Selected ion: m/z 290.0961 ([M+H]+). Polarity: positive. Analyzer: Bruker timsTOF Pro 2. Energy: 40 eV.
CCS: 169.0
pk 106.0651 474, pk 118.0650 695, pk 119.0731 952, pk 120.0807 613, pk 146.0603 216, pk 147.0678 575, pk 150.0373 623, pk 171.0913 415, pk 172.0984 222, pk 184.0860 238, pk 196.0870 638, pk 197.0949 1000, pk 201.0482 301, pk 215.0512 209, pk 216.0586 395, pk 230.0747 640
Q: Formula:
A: C14H15N3O2S
Q: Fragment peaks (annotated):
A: 230.0747 C12H12N3S+, 119.0731 C8H9N+, 118.0650 C8H8N+
Q: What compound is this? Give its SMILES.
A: COCC(=O)Nc1ccc(Sc2ncccn2)cc1C
